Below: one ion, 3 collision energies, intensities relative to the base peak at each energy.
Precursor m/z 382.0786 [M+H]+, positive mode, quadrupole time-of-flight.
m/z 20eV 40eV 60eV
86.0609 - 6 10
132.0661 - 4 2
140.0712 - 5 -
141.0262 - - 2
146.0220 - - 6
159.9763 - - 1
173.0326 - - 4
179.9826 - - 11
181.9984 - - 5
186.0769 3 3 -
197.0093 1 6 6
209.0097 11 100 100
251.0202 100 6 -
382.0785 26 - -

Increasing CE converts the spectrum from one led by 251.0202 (C9H7ClF3N2O+) to one led by 209.0097 (C7H5ClF3N2+).
FRAGMENTS: 251.0202 C9H7ClF3N2O+; 209.0097 C7H5ClF3N2+; 179.9826 C6H2ClF3N+; 86.0609 C4H8NO+
FORMULA: C14H15ClF3N3O4
SMILES: O=C(O)C1CN(C(=O)CCNc2ncc(C(F)(F)F)cc2Cl)CCO1
